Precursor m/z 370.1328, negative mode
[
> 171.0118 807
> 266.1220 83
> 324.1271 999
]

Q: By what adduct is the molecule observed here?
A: [M+HCOO]-
Q: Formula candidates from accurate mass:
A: C16H23NO4S (-0.6 ppm), C20H15N5 (+5.7 ppm), C12H23NO9 (-8.3 ppm); 38 CHNOPSFCl formulas within 10 ppm
Q: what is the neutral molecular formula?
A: C16H23NO4S
Q: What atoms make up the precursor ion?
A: C17H24NO6S-
Q: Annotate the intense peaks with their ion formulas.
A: 324.1271 C16H22NO4S-; 266.1220 C14H20NO2S-; 171.0118 C7H7O3S-
Q: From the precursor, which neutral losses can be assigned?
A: CH2O2 (formic acid from the adduct) to 324.1271
Q: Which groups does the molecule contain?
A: amide, sulfone, benzene ring
Q: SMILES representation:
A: CS(=O)(=O)c1ccc(OCC(=O)NC2CCCCCC2)cc1
Q: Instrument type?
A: Bruker timsTOF Pro 2
Q: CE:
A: 20 eV
Q: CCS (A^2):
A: 191.1
